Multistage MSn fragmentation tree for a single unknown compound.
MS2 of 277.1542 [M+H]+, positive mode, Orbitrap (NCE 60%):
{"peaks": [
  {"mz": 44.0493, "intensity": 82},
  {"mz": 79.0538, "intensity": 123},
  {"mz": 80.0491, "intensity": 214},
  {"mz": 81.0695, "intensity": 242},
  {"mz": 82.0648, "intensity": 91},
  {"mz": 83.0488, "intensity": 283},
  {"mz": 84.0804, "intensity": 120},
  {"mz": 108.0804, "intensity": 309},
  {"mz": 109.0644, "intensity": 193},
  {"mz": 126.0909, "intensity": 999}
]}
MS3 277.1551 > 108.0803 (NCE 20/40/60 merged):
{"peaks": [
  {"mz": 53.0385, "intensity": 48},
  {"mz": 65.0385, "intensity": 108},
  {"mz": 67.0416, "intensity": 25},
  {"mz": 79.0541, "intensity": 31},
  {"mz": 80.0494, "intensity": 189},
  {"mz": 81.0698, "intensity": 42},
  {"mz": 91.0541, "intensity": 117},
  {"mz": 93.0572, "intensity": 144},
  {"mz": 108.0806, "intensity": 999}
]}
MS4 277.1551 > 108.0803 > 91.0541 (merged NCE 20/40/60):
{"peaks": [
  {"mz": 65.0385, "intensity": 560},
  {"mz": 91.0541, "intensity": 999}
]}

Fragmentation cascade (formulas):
C15H21N2O3+ -(C8H11NO3)-> C7H10N+ -(H3N)-> C7H7+
1. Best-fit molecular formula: C15H20N2O3
2. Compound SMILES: Cc1cccc(NC(=O)N2CCCC(CC(=O)O)C2)c1
